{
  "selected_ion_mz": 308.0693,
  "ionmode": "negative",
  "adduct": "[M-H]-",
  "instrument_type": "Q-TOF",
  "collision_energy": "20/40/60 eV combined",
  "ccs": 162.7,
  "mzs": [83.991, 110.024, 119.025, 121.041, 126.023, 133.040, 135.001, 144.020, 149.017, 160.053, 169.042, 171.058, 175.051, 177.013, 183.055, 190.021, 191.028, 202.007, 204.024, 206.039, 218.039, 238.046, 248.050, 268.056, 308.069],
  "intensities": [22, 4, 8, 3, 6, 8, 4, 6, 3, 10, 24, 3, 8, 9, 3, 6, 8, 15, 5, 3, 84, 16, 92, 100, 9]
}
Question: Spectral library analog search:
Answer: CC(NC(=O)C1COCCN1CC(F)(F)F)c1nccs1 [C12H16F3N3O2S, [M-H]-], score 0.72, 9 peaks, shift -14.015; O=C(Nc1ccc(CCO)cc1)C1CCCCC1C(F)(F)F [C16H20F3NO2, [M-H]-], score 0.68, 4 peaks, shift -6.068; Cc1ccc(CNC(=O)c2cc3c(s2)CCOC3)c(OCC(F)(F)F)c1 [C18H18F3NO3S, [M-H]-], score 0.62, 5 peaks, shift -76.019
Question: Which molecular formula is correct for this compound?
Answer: C11H14F3N3O2S
Question: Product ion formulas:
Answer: 268.056 C11H11FN3O2S-, 248.050 C11H10N3O2S-, 238.046 C10H9FN3OS-, 191.028 C9H7N2OS-, 177.013 C8H5N2OS-, 169.042 C7H6FN2O2-, 110.024 C5H4NO2-, 83.991 C3H2NS-
Question: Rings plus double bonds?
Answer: 5
Question: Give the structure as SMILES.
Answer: O=C(NCc1nccs1)C1COCCN1CC(F)(F)F
